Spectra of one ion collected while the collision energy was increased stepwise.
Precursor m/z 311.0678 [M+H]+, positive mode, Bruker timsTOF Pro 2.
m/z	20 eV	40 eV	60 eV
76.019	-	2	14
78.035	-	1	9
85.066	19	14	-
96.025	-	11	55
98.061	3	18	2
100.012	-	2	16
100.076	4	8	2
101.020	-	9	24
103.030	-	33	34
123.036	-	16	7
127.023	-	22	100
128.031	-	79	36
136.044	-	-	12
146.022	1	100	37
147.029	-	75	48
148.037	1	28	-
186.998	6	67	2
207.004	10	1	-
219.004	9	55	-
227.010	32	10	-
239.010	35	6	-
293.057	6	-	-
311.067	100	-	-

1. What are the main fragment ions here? 239.010 C7H6F3N2O2S+; 227.010 C6H6F3N2O2S+; 148.037 C6H5F3N+; 146.022 C6H3F3N+; 136.044 C4H10NO2S+; 128.031 C6H4F2N+; 98.061 C5H8NO+; 85.066 C5H9O+
2. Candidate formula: C11H13F3N2O3S
3. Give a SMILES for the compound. O=S(=O)(NCC1CCCO1)c1cccnc1C(F)(F)F
